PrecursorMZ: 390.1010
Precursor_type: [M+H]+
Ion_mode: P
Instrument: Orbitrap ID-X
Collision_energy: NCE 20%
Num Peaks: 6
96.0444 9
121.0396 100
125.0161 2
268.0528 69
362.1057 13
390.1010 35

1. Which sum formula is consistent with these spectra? C22H16ClN3O2
2. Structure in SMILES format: O=C(Nc1ccncc1)C(=O)c1cn(Cc2ccc(Cl)cc2)c2ccccc12
3. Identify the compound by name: Indibulin
